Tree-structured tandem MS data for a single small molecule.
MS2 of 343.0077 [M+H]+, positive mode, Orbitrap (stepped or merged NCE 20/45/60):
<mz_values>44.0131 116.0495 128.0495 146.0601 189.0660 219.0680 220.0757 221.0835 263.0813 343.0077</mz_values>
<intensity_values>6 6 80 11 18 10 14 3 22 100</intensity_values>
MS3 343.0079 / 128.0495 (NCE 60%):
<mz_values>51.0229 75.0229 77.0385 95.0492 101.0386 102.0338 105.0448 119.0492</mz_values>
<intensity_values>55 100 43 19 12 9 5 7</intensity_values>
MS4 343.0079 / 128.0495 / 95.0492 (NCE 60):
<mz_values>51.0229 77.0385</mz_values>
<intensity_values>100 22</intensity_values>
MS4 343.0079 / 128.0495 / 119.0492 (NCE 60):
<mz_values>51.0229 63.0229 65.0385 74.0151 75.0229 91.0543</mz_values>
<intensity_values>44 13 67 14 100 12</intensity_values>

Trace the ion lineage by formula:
C16H12BrN2O2+, minus C7H6BrNO2 gives C9H6N+
1. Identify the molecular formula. C16H11BrN2O2
2. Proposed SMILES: NC(=O)c1cc(Oc2ccc(Br)cc2)nc2ccccc12
